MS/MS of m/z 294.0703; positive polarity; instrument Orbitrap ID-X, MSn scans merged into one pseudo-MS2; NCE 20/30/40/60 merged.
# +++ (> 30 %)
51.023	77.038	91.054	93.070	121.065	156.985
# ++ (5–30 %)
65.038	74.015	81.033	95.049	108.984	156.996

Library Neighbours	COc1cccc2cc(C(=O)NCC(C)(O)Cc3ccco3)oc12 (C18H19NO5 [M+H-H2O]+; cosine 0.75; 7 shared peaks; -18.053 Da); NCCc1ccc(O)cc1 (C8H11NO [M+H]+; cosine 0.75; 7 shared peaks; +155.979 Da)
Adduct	[M+H-H2O]+
Formula	C15H15ClFNO3
Fragments	156.985 C7H3ClFO+, 121.065 C8H9O+, 93.070 C7H9+
Diagnostic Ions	77.038 = phenyl
Groups	amide; alcohol; benzene ring; furan; aryl fluoride; aryl chloride
Smiles	c1(Cl)cccc(F)c1C(=O)NCC(C)(O)Cc1ccco1
